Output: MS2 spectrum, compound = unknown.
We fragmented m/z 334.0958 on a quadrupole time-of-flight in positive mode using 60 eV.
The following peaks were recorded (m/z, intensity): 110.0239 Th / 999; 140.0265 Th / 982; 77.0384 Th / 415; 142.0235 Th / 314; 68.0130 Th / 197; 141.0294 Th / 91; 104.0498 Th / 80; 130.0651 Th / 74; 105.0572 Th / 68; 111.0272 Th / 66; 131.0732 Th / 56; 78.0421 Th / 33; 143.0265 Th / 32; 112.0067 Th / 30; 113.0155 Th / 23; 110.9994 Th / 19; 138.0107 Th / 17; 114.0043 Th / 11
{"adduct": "[M+H]+", "neutral_mass": "333.0880", "precursor_ion": "C16H17ClN3O3+", "fragments": "140.0265 C7H7ClN+, 110.0239 C5H4NO2+, 104.0498 C7H6N+, 77.0384 C6H5+, 68.0130 C3H2NO+", "diagnostic_ions": "77.0384 = phenyl", "formula": "C16H16ClN3O3", "rdbe": "10", "groups": "amide, lactam, benzene ring, aryl chloride", "smiles": "c1(Cl)ccccc1N1CCC(N(C)C(=O)c2ncoc2C)C1=O"}
